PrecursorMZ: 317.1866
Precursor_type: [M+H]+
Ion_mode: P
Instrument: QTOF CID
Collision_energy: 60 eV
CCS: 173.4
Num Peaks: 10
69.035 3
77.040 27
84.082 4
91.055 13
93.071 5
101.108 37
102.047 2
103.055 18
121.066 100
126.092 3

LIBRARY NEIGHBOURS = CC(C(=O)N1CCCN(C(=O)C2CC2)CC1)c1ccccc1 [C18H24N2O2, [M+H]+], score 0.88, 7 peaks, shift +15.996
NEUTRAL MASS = 316.1787
CANDIDATE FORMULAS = C15H25FN2O4 (-1.6 ppm), C18H24N2O3 (+2.0 ppm), C15H28ClF3O (+3.9 ppm), C18H24F4 (-6.6 ppm), C11H21FN8O2 (+6.9 ppm); 24 CHNOPSFCl formulas within 10 ppm
FORMULA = C18H24N2O3
FRAGMENTS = 121.066 C8H9O+; 103.055 C8H7+; 101.108 C5H13N2+; 91.055 C7H7+; 77.040 C6H5+
GROUPS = amide; phenol; benzene ring
SMILES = C1CC1C(=O)N1CCCN(C(=O)Cc2ccc(C)c(O)c2)CC1
